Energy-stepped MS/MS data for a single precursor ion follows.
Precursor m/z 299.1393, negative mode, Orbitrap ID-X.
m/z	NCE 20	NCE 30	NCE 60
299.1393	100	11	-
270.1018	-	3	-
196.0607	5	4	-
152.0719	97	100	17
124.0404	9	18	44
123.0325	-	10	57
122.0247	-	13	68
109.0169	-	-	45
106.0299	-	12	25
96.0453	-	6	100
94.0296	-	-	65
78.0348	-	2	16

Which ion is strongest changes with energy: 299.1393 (C17H19N2O3-) at the low end, 96.0453 (C5H6NO-) at the high end.
1. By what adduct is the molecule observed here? [M-H]-
2. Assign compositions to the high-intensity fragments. 152.0719 C8H10NO2-; 124.0404 C6H6NO2-; 123.0325 C6H5NO2-; 122.0247 C6H4NO2-; 106.0299 C6H4NO-; 96.0453 C5H6NO-; 94.0296 C5H4NO-; 78.0348 C5H4N-
3. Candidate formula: C17H20N2O3
4. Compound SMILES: CCOc1cn(C)c(C(=O)Nc2ccccc2CC)cc1=O
